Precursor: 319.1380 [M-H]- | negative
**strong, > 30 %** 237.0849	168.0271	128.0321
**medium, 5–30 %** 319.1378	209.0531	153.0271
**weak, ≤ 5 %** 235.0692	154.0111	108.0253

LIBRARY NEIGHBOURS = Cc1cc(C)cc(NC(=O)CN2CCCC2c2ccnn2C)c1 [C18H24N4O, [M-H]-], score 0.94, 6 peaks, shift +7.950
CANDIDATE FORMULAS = C8H20ClF3N8 (+0.4 ppm), C16H18F2N4O (+1.3 ppm), C15H28O3S2 (-8.5 ppm), C15H20N4O4 (-9.9 ppm); 38 CHNOPSFCl formulas within 10 ppm
FORMULA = C16H18F2N4O
FRAGMENTS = 237.0849 C12H11F2N2O-; 209.0531 C10H7F2N2O-; 168.0271 C8H4F2NO-; 153.0271 C7H3F2N2-; 128.0321 C6H4F2N-
RDBE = 9
SMILES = Cn1nccc1C1CCCN1CC(=O)Nc1ccc(F)c(F)c1
INSTRUMENT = Bruker timsTOF Pro 2
COLLISION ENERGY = 40 eV
CCS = 174.3
